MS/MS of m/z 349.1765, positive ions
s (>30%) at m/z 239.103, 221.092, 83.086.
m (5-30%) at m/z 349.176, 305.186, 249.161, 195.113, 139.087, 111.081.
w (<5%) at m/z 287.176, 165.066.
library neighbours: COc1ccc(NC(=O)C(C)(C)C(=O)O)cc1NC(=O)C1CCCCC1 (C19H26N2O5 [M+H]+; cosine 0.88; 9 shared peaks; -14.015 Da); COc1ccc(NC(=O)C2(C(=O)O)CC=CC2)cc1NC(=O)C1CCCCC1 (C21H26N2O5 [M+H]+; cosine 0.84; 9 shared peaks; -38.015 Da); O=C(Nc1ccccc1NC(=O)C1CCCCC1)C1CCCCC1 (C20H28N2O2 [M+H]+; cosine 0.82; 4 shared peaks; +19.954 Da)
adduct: [M+H]+
neutral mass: 348.1685
formula: C18H24N2O5
rdbe: 8
smiles: C1CCC(C(=O)Nc2cc(NC(=O)C(C)C(=O)O)ccc2OC)CC1
instrument: Bruker timsTOF Pro 2
collision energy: 20 eV
ccs: 188.4
